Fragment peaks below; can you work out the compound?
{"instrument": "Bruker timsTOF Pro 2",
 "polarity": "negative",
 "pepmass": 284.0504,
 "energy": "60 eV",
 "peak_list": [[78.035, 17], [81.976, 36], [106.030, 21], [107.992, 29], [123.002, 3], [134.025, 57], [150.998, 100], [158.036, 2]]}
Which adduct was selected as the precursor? [M-H]-. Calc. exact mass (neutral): 285.0572. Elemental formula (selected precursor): C14H10N3O2S-. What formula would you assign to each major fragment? 150.998 C6H3N2OS-, 134.025 C7H4NO2-, 123.002 C5H3N2S-, 106.030 C6H4NO-, 78.035 C5H4N-. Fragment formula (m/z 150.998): C6H3N2OS-. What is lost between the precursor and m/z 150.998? C8H7NO. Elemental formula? C14H11N3O2S. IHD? 11. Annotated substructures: amide; benzene ring; thiophene; pyrimidine. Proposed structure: CC(=O)Nc1ccc(Oc2ncnc3ccsc23)cc1. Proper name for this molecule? N-(4-{thieno[3,2-d]pyrimidin-4-yloxy}phenyl)acetamide.
